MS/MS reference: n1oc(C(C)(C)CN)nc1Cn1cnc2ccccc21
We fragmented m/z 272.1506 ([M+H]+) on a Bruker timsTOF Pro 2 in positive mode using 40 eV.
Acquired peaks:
104.050:5 118.053:9[C7H6N2+] 119.060:8[C7H7N2+] 131.061:41[C8H7N2+] 132.068:16[C8H8N2+] 146.072:4 158.072:100 173.083:3[C9H9N4+] 174.067:3 199.098:5[C11H11N4+] 200.105:6 227.093:5[C12H11N4O+] 241.109:10[C13H13N4O+] 242.116:8[C13H14N4O+] 243.122:4
Ion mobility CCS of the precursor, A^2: 166.6
